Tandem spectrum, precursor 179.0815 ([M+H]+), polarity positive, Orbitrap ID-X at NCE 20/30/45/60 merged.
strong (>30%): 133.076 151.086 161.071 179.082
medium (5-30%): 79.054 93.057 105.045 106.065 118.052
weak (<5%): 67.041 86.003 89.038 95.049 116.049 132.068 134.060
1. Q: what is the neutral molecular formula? C9H10N2O2
2. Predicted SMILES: O=C(O)c1ccc2c(n1)CCCN2
